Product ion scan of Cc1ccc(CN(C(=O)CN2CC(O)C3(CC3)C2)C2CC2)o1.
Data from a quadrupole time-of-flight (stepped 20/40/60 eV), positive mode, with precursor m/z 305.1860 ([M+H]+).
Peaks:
95.0493:999[C6H7O+] 126.0918:176[C7H12NO+] 211.1451:146[C11H19N2O2+] 193.1342:118[C11H17N2O+] 305.1864:117[C17H25N2O3+] 108.0810:88[C7H10N+] 287.1755:67[C17H23N2O2+] 96.0807:24[C6H10N+] 209.1293:22[C11H17N2O2+] 79.0541:21[C6H7+]
CCS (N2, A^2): 176.1
